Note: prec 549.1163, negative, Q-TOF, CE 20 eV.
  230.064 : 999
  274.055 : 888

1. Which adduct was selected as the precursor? [2M-H]-
2. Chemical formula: C14H13NO3S
3. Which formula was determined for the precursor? C28H25N2O6S2-
4. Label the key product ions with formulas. 274.055 C14H12NO3S-, 230.064 C13H12NOS-
5. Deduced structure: Cc1ccc(C(=O)Nc2cccc(CC(=O)O)c2)s1
6. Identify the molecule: 2-[3-(5-methylthiophene-2-amido)phenyl]acetic acid
